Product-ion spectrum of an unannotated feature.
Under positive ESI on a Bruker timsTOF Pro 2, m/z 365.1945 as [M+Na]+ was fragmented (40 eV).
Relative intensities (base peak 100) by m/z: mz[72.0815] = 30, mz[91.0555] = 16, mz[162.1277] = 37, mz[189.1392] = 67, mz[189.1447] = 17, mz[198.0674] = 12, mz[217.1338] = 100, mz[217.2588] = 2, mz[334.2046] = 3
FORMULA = C19H26N4O2
GROUPS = lactam; tertiary amine; benzene ring
NAME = 1-benzyl-3-{[(5-tert-butyl-1,2,4-oxadiazol-3-yl)methyl](methyl)amino}pyrrolidin-2-one
SMILES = CN(Cc1noc(C(C)(C)C)n1)C1CCN(Cc2ccccc2)C1=O
